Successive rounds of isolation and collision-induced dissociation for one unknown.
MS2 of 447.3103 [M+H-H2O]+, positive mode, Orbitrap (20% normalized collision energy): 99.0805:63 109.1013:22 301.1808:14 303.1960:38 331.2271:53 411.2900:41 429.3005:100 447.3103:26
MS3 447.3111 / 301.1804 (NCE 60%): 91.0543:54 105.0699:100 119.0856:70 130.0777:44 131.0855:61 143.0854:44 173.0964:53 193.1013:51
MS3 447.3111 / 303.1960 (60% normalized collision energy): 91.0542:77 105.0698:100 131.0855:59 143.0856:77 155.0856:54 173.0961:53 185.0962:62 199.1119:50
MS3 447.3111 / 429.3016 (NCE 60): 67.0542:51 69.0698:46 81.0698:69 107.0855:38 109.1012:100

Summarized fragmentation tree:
C27H43O5+, minus C8H18O2 gives C19H25O3+
C27H43O5+, minus C8H16O2 gives C19H27O3+
C27H43O5+, minus H2O gives C27H41O4+
What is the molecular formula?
C27H44O6
So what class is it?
Lipids and lipid-like molecules > Steroids and steroid derivatives > Bile acids, alcohols and derivatives
Propose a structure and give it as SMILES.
CC(C(O)CCC(C)(C)O)C1CCC2(O)C3=CC(=O)C4CC(O)C(O)CC4(C)C3CCC12C
